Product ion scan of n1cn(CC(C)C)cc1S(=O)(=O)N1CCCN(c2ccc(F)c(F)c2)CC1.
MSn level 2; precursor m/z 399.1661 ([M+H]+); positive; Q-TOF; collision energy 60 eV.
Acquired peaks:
m/z=170.0780 int=100 ion=C9H10F2N+
m/z=156.0623 int=34 ion=C8H8F2N+
m/z=140.0311 int=23 ion=C7H4F2N+
m/z=168.0624 int=16 ion=C9H8F2N+
m/z=155.0545 int=15
m/z=182.0780 int=13 ion=C10H10F2N+
m/z=142.0468 int=12 ion=C7H6F2N+
m/z=144.0625 int=12 ion=C7H8F2N+
m/z=154.0467 int=9 ion=C8H6F2N+
m/z=127.0358 int=7 ion=C7H5F2+
m/z=180.0624 int=7 ion=C10H8F2N+
m/z=187.0539 int=6
